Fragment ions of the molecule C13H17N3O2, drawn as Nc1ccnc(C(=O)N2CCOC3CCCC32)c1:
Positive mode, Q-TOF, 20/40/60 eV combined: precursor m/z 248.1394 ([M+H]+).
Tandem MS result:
66.0346:5[C4H4N+] 93.0454:95[C5H5N2+] 110.0970:9[C7H12N+] 111.0558:3 120.0562:6[C6H6N3+] 121.0401:11[C6H5N2O+] 139.0508:14 164.0823:31[C8H10N3O+] 230.1287:3[C13H16N3O+] 248.1400:100[C13H18N3O2+]
